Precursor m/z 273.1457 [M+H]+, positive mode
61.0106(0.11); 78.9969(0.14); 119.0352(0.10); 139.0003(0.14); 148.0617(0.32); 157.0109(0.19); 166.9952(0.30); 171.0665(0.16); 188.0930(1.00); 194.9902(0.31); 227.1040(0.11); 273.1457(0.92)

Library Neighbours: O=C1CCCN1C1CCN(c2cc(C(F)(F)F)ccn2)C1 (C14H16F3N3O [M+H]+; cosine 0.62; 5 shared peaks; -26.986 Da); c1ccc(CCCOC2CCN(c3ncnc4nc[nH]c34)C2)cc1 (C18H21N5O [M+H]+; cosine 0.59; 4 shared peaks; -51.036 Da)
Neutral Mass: 272.1386
Formula: C13H16N6O
Groups: lactam, pyrrolidine, imidazole, pyrimidine
Smiles: C1C(N2CCCC2=O)CCN1c1ncnc2nc[nH]c12
Instrument: Orbitrap ID-X, MSn scans merged into one pseudo-MS2
Collision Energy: stepped or merged NCE 20/30/40/45/60
